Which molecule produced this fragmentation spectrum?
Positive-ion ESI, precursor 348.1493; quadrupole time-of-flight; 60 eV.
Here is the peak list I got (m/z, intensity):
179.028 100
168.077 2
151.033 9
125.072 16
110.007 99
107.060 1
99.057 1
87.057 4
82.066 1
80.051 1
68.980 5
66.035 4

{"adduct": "[M+H]+", "neutral_mass": "347.1416", "precursor_ion": "C16H22N5O2S+", "fragments": "179.028 C8H7N2OS+; 151.033 C7H7N2S+; 125.072 C6H9N2O+; 87.057 C3H7N2O+; 66.035 C4H4N+", "formula": "C16H21N5O2S", "smiles": "Cc1nn(C)c2sc(C(=O)N3CCC(N4CCNC4=O)CC3)cc12", "name": "1-(1-{1,3-dimethyl-1H-thieno[2,3-c]pyrazole-5-carbonyl}piperidin-4-yl)imidazolidin-2-one"}
